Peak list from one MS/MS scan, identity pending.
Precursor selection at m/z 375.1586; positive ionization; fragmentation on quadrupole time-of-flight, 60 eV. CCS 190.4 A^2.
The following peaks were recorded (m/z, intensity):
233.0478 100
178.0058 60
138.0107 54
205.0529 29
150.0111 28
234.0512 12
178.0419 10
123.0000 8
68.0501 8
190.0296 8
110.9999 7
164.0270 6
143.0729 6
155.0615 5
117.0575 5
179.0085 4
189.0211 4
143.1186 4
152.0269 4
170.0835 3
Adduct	[M+H]+
Neutral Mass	374.1510
Precursor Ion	C19H24ClN4O2+
Fragments	233.0478 C12H10ClN2O+, 205.0529 C11H10ClN2+, 189.0211 C10H6ClN2+, 170.0835 C11H10N2+, 143.1186 C7H15N2O+, 110.9999 C6H4Cl+, 68.0501 C4H6N+
Formula	C19H23ClN4O2
Rdbe	10
Groups	amide, tertiary amine, benzene ring, morpholine, pyrrolidine, imidazole, aryl chloride
Smiles	CCc1[nH]c(-c2ccc(Cl)cc2)nc1C(=O)N1CC2OCCN(C)C2C1
